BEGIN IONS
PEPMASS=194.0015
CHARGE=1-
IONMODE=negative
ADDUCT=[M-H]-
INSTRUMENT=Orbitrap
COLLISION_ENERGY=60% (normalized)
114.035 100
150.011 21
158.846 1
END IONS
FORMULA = C9H6ClNO2
SMILES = O=C(O)c1cc2ccc(Cl)cc2[nH]1
NAME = 6-Chloroindole-2-carboxylic acid
